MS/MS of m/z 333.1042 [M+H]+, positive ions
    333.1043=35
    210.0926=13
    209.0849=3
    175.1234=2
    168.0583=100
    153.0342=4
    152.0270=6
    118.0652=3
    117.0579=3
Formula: C14H21ClN2O3S
Fragments: 168.0583 C9H11ClN+, 152.0270 C8H7ClN+, 117.0579 C8H7N+
Groups: methoxy, aniline nitrogen, sulfonamide, benzene ring, piperazine, aryl chloride
Smiles: COCCS(=O)(=O)N1CCN(c2c(C)cccc2Cl)CC1
Instrument: Bruker timsTOF Pro 2
Collision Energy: stepped 20/40/60 eV
Ccs: 169.5
